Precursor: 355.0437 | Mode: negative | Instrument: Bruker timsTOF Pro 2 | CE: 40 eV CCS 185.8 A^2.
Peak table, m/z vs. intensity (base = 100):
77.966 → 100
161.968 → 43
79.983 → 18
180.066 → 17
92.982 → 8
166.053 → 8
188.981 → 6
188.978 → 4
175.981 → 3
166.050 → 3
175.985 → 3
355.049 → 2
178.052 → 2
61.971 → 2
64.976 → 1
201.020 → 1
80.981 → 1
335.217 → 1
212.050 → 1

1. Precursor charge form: [M-H]-
2. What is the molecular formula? C14H16N2O5S2
3. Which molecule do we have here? 3,5-dimethoxy-N-[(5-sulfamoylthiophen-2-yl)methyl]benzamide
4. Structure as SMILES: COc1cc(OC)cc(C(=O)NCc2ccc(S(N)(=O)=O)s2)c1
